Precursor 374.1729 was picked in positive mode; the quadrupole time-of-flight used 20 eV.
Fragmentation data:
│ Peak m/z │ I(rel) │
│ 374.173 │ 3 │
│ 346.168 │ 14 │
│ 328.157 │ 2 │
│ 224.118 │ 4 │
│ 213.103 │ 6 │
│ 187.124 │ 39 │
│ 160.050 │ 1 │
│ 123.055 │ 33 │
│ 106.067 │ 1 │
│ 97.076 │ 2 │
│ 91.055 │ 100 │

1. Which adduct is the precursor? [M+H]+
2. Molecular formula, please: C20H19N7O
3. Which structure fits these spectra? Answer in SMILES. Cc1nn(Cc2ccccc2)c(C)c1C(=O)Nc1cccc(-n2cnnn2)c1
